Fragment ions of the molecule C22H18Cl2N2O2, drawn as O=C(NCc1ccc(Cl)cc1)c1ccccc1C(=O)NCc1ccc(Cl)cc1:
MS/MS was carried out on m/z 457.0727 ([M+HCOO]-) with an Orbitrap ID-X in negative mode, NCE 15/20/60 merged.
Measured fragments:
- +++ (> 30 %): 411.0652 [C22H17Cl2N2O2-]
- ++ (5–30 %): 145.0157 [C8H3NO2-] 166.0051 [C8H5ClNO-] 244.0515
- + (≤ 5 %): 120.0444 [C7H6NO-] 135.9947 270.0307 288.0412
